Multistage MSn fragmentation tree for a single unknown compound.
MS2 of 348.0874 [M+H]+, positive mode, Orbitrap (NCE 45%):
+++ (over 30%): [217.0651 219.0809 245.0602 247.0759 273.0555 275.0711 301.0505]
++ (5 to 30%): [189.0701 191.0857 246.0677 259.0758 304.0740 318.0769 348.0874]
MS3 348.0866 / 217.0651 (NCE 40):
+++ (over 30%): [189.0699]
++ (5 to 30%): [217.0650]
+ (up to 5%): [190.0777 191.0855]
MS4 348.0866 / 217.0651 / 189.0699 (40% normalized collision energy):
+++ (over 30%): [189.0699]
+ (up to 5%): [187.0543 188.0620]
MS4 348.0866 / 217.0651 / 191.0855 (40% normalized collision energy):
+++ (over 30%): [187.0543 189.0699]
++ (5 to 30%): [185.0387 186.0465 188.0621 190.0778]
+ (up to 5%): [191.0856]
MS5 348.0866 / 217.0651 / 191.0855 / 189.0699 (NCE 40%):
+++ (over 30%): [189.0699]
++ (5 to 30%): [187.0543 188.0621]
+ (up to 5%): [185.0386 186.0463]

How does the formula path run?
C20H14NO5+, minus C4H5NO4 gives C16H9O+, minus CO gives C15H9+
What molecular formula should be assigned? C20H13NO5. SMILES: O=C1NCc2c1cc1ccc3c(c1c2-c1ccc2c(c1)OCO2)OCO3. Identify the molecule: Helioxanthin derivative 5-4-2.
